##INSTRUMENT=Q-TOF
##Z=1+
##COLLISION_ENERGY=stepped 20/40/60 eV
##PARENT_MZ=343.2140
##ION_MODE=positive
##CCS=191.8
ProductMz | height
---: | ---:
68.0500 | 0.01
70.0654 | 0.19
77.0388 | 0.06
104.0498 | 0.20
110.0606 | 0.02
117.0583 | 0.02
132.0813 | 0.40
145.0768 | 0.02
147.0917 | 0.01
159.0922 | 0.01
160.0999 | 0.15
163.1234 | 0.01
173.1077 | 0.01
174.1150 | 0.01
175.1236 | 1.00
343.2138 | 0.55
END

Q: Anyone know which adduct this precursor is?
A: [M+H]+
Q: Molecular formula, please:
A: C19H26N4O2
Q: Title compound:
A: N-[(3,5-dimethyl-1,2-oxazol-4-yl)methyl]-3-(4-phenylpiperazin-1-yl)propanamide
Q: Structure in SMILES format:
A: Cc1noc(C)c1CNC(=O)CCN1CCN(c2ccccc2)CC1
